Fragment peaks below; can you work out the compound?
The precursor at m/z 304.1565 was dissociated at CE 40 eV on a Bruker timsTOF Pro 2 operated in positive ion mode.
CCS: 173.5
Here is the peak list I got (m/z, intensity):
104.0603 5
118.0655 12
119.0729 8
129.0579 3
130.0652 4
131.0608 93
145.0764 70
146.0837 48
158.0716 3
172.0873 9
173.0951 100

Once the [M+H]+ adduct is accounted for, M = 304.1565 - 1.0073 = 303.1492 Da.
Within 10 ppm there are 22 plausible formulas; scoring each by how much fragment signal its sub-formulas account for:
C15H18FN5O -1.0 ppm, 99%
C18H17N5 +2.7 ppm, 99%
C10H18F5N5 +3.3 ppm, 44%
C17H22ClN3 -3.3 ppm, 99%
C15H21N5S -8.4 ppm, 99%
Candidate C18H17N5 preferred (+2.7 ppm, RDBE 13); candidates such as C17H22ClN3 achieve the same coverage only with more heteroatom kinds.
What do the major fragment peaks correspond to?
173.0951 C10H11N3+, loss of C8H7N2
172.0873 C10H10N3+, loss of C8H8N2
146.0837 C9H10N2+, loss of C9H8N3
145.0764 C9H9N2+, loss of C9H9N3
131.0608 C8H7N2+, loss of C10H11N3
130.0652 C9H8N+, loss of C9H10N4
119.0729 C8H9N+, loss of C10H9N4
118.0655 C8H8N+, loss of C10H10N4
104.0603 C8H8+, loss of C10H10N5
Cleavage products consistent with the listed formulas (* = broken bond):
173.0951 *Cc1ccc(-n2cncn2)c(C)c1
172.0873 *Cc1ccc(-n2cncn2)c(C)c1
146.0837 *CNc1cccc(C#N)c1C
145.0764 *CNc1cccc(C#N)c1C
Output: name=2-methyl-3-({[3-methyl-4-(1H-1,2,4-triazol-1-yl)phenyl]methyl}amino)benzonitrile; formula=C18H17N5; smiles=N(Cc1ccc(-n2cncn2)c(C)c1)c1cccc(C#N)c1C
